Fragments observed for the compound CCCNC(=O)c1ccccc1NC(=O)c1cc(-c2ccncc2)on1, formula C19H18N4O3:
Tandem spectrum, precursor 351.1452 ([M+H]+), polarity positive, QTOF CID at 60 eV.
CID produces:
Abundant:
147.056 [C8H7N2O+] 146.024 [C8H4NO2+] 119.061 [C7H7N2+] 90.034 [C6H4N+] 79.042 [C5H5N+]
Less abundant:
120.045 [C7H6NO+] 92.050 [C6H6N+] 80.049 [C5H6N+]
Ion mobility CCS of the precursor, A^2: 201.6
